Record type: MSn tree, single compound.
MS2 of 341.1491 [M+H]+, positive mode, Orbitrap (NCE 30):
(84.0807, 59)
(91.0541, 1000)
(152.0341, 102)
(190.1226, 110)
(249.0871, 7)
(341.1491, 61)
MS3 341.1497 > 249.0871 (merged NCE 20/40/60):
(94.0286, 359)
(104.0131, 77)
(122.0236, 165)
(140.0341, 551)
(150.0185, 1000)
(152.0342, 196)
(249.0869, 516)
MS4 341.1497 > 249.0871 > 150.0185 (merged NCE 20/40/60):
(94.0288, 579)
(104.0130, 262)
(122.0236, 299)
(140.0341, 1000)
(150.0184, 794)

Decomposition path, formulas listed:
C19H21N2O4+ -(C7H8)-> C12H13N2O4+ -(C5H9NO)-> C7H4NO3+
FORMULA: C19H20N2O4
SMILES: C(=O)(c1cncc(C(=O)O)c1)N1CCC(COCc2ccccc2)C1
